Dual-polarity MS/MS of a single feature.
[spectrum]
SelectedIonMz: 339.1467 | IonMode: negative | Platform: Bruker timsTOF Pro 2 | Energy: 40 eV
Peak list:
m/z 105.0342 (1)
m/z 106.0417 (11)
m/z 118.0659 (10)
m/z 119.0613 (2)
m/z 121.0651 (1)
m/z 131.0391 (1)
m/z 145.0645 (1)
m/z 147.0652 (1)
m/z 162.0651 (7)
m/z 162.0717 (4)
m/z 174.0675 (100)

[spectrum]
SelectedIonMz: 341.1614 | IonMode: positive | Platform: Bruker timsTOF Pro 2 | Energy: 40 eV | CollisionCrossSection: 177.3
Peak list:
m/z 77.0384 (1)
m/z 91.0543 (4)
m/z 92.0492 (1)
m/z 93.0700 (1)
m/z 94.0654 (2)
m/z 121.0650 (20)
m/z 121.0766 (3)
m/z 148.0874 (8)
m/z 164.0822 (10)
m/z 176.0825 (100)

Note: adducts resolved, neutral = 340.1540 from 339.1467 as [M-H]-, 340.1541 from 341.1614 as [M+H]+.
What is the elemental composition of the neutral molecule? C18H20N4O3
Product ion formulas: from the [M+H]+ precursor, 176.0825 C9H10N3O+, 164.0822 C8H10N3O+, 148.0874 C8H10N3+, 121.0650 C8H9O+, 91.0543 C7H7+
What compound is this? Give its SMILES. COc1ccccc1CC(=O)NCc1c(C)nc2cc(=O)[nH]n2c1C
